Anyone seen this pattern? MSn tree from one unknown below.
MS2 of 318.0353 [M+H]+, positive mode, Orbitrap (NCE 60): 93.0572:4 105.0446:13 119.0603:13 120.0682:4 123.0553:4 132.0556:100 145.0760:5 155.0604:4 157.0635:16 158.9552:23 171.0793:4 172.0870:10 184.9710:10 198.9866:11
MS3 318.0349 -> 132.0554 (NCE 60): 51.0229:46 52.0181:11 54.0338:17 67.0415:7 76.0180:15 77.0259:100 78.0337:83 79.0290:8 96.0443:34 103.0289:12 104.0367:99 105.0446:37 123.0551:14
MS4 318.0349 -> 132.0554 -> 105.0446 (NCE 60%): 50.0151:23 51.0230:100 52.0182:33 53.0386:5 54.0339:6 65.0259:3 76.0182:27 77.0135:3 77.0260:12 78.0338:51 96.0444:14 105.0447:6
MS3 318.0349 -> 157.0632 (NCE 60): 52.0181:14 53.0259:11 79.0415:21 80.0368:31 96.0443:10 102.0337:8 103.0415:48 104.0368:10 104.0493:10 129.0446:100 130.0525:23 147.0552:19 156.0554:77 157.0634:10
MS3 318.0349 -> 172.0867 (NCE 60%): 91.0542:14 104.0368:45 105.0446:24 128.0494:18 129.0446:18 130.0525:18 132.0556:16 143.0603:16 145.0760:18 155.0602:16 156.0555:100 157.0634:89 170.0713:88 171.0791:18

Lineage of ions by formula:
C13H13BrN5+ -(C6H7BrN2)-> C7H6N3+ -(CHN)-> C6H5N2+
C13H13BrN5+ -(C4H6BrN2)-> C9H7N3+
C13H13BrN5+ -(C3H3BrN2)-> C10H10N3+
- Elemental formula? C13H12BrN5
- Top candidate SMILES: N#Cc1cc(N2CC(Cn3cc(Br)cn3)C2)ccn1
